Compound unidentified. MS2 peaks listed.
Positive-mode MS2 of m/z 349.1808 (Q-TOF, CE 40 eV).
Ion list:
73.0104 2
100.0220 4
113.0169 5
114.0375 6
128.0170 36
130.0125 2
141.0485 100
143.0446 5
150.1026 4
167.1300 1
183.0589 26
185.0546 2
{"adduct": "[M+H]+", "formula": "C16H24N6OS", "smiles": "CCc1nc2n(n1)CC(NCc1csc(N(CC)C(C)=O)n1)CC2"}
